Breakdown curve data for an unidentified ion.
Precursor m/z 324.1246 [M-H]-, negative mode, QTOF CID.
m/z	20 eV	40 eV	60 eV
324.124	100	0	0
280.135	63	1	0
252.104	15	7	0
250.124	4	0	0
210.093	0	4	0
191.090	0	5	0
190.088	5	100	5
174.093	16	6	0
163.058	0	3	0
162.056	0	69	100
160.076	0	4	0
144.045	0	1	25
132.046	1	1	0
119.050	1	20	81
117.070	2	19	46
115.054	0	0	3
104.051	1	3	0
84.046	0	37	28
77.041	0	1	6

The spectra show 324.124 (C19H18NO4-) as the strongest signal at low energy, with 162.056 (C9H8NO2-) taking its place at high energy.
Question: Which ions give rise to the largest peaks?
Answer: 280.135 C18H18NO2-, 252.104 C16H14NO2-, 190.088 C11H12NO2-, 174.093 C11H12NO-, 162.056 C9H8NO2-, 144.045 C9H6NO-, 119.050 C8H7O-, 117.070 C9H9-
Question: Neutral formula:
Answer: C19H19NO4
Question: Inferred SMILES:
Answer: O=C(O)c1ccc(CNC(=O)C2CCOC2c2ccccc2)cc1
